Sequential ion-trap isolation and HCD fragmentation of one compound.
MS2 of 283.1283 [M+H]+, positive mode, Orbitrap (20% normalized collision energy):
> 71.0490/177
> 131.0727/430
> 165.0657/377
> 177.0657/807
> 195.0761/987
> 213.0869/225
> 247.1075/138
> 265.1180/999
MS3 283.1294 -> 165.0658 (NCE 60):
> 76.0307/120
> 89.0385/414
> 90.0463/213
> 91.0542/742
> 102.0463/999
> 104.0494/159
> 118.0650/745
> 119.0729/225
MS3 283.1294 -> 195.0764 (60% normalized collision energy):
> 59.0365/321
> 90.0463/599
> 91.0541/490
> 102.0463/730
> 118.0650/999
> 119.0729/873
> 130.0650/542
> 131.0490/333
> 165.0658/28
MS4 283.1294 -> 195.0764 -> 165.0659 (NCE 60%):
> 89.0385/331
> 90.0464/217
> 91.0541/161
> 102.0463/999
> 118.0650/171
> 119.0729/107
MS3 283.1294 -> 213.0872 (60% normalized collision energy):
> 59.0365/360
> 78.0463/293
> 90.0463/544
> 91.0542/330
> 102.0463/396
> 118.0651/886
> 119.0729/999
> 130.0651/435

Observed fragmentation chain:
C13H19N2O5+ -(C5H10O3)-> C8H9N2O2+
C13H19N2O5+ -(C4H8O2)-> C9H11N2O3+ -(CH2O)-> C8H9N2O2+
C13H19N2O5+ -(C4H6O)-> C9H13N2O4+
Elemental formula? C13H18N2O5. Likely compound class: Benzenoids > Benzene and substituted derivatives. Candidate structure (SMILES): CC(C)C(=O)NC(CO)C(O)c1ccc([N+](=O)[O-])cc1. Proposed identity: Corynecin III.
